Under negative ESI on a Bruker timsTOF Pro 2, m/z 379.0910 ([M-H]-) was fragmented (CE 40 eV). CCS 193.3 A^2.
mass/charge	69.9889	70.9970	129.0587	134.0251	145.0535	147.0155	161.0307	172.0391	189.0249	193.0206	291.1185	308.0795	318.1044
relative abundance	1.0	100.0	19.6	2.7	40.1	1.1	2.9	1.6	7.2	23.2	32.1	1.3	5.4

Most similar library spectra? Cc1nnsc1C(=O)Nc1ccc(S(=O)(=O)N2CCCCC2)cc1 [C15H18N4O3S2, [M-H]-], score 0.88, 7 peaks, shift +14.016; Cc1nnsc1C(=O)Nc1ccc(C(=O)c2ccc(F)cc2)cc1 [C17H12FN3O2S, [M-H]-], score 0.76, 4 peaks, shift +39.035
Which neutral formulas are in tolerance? C16H20N4O3S2 (+1.6 ppm), C14H22FN2O5PS (+3.1 ppm), C17H23Cl2FO4 (+6.7 ppm), C11H18F2N8OS2 (-8.0 ppm); 166 CHNOPSFCl formulas within 10 ppm
Give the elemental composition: C16H20N4O3S2
Molecular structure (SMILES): c1cc(S(=O)(=O)N2CCC(C)CC2)ccc1NC(=O)c1snnc1C
